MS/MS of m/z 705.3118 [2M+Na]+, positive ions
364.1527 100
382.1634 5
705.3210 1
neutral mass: 341.1627
formula: C20H23NO4
fragments: 364.1527 C20H23NNaO4+
rdbe: 10
instrument: Bruker timsTOF Pro 2
collision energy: 20 eV
ccs: 287.1
